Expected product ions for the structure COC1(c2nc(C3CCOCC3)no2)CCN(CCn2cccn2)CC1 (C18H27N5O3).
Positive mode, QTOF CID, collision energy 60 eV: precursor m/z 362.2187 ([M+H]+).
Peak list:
dominant (> 30 %)	98.061,108.081,123.056,124.076,126.092,210.124
intermediate (5–30 %)	81.033,95.060
CCS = 194.0
